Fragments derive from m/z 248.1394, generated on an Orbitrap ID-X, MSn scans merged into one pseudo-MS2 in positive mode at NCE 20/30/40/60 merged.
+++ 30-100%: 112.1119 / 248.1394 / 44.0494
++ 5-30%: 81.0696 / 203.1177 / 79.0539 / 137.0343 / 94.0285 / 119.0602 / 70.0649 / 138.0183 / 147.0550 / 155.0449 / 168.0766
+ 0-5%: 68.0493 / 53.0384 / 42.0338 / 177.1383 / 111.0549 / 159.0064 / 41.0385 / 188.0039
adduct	[M+H-H2O]+
formula	C13H19N3O3
precursor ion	C13H18N3O2+
fragments	112.1119 C7H14N+; 81.0696 C6H9+; 44.0494 C2H6N+
smiles	CN(CC1(O)CCCC1)C(=O)c1cc(C(N)=O)c[nH]1
